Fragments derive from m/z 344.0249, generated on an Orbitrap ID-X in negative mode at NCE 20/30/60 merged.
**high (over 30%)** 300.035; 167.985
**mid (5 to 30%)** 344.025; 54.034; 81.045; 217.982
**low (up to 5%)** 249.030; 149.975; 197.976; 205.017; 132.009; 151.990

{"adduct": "[M-H]-", "candidate_formulas": "C18H13Cl2NO2 (-0.5 ppm), C9H14ClF5NO3P (+0.5 ppm), C13H10ClF2N3O4 (-1.8 ppm), C7H15Cl2F2N3O6 (+4.6 ppm); 55 CHNOPSFCl formulas within 5 ppm", "formula": "C13H10ClF2N3O4", "fragments": "300.035 C12H9ClF2N3O2-; 167.985 C7H3ClNO2-; 81.045 C4H5N2-", "smiles": "Cn1ncc(C(=O)O)c1C(=O)Nc1ccc(OC(F)F)c(Cl)c1"}
